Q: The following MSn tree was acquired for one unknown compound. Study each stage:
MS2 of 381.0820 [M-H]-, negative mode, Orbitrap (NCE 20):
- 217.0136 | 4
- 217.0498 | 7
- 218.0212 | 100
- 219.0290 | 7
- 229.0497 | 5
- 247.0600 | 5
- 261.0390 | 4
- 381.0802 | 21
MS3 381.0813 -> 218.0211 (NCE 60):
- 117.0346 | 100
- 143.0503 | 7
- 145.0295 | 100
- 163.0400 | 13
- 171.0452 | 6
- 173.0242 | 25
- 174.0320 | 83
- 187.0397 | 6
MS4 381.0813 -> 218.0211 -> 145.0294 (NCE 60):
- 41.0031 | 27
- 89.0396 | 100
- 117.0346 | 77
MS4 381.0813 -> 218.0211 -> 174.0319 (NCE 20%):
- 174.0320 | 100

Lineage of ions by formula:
C17H17O10- -(C6H11O5)-> C11H6O5- -(C2HO3)-> C9H5O2-
C17H17O10- -(C6H11O5)-> C11H6O5- -(CO2)-> C10H6O3-
Formula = C17H18O10
Class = Organooxygen compounds / Carbohydrates and carbohydrate conjugates
Smiles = O=C(O)c1cc(O)c2cccc(O)c2c1OC1OC(CO)C(O)C(O)C1O
